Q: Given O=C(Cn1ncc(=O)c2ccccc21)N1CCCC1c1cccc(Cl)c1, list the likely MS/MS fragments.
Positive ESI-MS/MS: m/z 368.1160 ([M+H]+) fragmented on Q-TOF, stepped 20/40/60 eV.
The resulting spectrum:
(70.065, 138)
(125.016, 160)
(128.063, 68)
(129.070, 111)
(130.078, 162)
(132.046, 50)
(147.056, 113)
(165.047, 141)
(187.051, 59)
(194.074, 117)
(222.069, 132)
(368.117, 999)
CCS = 184.4
